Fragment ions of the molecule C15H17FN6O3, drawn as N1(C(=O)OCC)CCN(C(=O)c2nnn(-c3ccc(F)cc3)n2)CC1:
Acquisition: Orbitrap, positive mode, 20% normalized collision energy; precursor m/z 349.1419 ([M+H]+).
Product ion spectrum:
(110.0398, 1000) / (113.0707, 74) / (159.1126, 143) / (185.0920, 64) / (321.1107, 20) / (349.1411, 68).
